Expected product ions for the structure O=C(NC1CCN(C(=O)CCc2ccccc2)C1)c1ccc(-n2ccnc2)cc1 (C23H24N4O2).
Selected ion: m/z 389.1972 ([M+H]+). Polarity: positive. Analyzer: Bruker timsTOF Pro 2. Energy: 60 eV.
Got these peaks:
91.0544 = 0.38
105.0701 = 0.29
116.0498 = 0.43
118.0654 = 0.13
143.0608 = 0.83
144.0685 = 0.99
158.0848 = 0.10
170.0719 = 0.09
171.0557 = 1.00
188.0823 = 0.58
214.0980 = 0.24
255.1244 = 0.27
Collision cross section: 197.4
